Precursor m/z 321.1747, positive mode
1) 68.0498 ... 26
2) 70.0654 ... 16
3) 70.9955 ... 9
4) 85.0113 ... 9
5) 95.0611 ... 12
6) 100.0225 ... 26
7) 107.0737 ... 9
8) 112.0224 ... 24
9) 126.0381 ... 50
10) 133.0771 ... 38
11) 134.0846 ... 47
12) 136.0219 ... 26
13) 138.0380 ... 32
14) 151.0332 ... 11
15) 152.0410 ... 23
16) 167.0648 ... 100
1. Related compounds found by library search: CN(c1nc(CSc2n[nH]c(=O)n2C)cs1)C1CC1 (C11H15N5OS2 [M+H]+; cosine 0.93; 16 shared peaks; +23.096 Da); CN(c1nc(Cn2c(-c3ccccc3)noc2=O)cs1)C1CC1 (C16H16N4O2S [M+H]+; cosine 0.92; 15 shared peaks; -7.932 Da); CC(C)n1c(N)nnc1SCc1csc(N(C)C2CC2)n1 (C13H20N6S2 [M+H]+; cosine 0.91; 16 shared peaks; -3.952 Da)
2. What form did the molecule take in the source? [M+H]+
3. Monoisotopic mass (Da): 320.1671
4. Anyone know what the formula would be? C16H24N4OS
5. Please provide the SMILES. CN(c1nc(CN2CC(=O)NC3CCCCC32)cs1)C1CC1
6. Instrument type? Bruker timsTOF Pro 2
7. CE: 40 eV
8. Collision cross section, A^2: 176.3
